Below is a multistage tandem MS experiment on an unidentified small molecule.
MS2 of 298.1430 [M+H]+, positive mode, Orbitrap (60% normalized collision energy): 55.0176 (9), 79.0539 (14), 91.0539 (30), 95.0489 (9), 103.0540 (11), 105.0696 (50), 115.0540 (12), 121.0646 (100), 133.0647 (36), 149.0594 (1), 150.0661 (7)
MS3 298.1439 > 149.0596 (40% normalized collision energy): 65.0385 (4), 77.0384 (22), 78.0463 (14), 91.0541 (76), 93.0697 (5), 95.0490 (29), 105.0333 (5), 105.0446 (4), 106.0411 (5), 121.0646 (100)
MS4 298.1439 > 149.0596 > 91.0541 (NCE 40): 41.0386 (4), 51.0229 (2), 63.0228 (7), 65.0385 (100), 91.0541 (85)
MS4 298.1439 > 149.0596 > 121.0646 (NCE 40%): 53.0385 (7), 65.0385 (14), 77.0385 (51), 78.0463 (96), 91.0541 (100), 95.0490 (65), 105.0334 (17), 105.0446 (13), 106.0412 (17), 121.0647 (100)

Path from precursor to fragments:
C18H20NO3+ -(C9H11NO)-> C9H9O2+ -(C2H2O2)-> C7H7+
C18H20NO3+ -(C9H11NO)-> C9H9O2+ -(CO)-> C8H9O+
{"formula": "C18H19NO3", "smiles": "COc1cccc(CC(=O)NC2c3ccccc3CC2O)c1"}
